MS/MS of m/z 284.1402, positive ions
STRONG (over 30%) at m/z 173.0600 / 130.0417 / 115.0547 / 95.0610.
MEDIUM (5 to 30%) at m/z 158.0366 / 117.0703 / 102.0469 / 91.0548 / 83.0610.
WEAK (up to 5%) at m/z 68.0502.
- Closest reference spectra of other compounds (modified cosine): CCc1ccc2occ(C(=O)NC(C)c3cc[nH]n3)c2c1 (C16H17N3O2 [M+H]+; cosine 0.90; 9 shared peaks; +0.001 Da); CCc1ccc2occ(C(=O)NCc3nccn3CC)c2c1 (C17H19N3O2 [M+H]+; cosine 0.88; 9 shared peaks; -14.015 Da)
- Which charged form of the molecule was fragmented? [M+H]+
- Formula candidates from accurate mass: C13H18FN3O3 (-1.0 ppm), C16H17N3O2 (+3.0 ppm), C10H19F2N3O4 (-5.1 ppm), C13H21ClF3N (+5.2 ppm), C8H21N5O4S (+5.3 ppm); 20 CHNOPSFCl formulas within 10 ppm
- What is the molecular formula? C16H17N3O2
- Best-matching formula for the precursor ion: C16H18N3O2+
- Give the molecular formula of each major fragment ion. 173.0600 C11H9O2+; 115.0547 C9H7+; 95.0610 C5H7N2+
- Name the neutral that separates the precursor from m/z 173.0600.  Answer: C5H9N3
- Class-specific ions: 91.0548 = benzyl/tropylium
- How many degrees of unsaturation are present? 10
- Canonical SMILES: CCc1ccc2occ(C(=O)NCc3ccnn3C)c2c1
- MS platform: Bruker timsTOF Pro 2
- Collision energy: 60 eV
- CCS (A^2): 175.4
